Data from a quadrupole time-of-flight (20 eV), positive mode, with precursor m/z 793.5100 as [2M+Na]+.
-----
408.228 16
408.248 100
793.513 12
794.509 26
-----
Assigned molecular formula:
C20H31N7O
